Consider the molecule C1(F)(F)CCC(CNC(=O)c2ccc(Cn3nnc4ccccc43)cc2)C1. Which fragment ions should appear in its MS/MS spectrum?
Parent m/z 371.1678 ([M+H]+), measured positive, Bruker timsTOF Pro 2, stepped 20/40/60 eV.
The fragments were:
91.0544 10
106.0654 58
120.0811 13
134.0605 35
204.1191 12
224.1249 17
252.1203 100
371.1685 64
Collision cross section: 196.7
